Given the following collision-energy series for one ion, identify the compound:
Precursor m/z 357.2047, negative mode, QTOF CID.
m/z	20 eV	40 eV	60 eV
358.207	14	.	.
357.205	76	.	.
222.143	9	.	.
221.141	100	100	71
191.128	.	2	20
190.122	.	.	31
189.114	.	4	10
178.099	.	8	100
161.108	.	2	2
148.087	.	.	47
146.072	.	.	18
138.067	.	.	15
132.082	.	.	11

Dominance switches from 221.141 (C11H17N4O-) to 178.099 (C9H12N3O-) across the collision energy range.
- How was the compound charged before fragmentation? [M-H]-
- What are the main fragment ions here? 221.141 C11H17N4O-; 189.114 C10H13N4-; 178.099 C9H12N3O-; 148.087 C8H10N3-; 146.072 C8H8N3-; 138.067 C6H8N3O-; 132.082 C9H10N-
- So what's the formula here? C18H26N6O2
- Deduced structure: CCn1cc(CC(=O)N2CC(c3nc(COC)n[nH]3)C(C3CC3)C2)cn1
